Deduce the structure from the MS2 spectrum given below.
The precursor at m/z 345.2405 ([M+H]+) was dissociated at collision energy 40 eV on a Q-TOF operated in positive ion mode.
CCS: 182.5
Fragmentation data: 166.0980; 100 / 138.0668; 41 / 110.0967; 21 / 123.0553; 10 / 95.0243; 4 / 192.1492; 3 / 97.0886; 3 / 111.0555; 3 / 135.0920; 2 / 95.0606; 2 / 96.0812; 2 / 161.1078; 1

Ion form [M+H]+; neutral M computed as 345.2405 - 1.0073 = 344.2332.
Searched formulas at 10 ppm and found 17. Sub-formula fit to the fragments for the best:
C15H29FN6O2 -1.1 ppm, 99%
C18H28N6O +2.2 ppm, 100%
C16H33N4O2P -2.6 ppm, 99%
C17H32N2O5 +6.1 ppm, 91%
C15H32N6OS -7.6 ppm, 99%
Rather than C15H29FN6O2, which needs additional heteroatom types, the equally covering C18H28N6O is selected (+2.2 ppm, RDBE 8).
Consistent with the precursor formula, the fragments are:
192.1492 C11H18N3+, loss of C7H11N3O
166.0980 C8H12N3O+, loss of C10H17N3
138.0668 C6H8N3O+, loss of C12H21N3
123.0553 C6H7N2O+, loss of C12H22N4
110.0967 C7H12N+, loss of C11H17N5O
95.0243 C4H3N2O+, loss of C14H26N4
Correct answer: CCOc1cc(N(C)CC2CCCN(C)C2c2ccnn2C)ncn1 with formula C18H28N6O
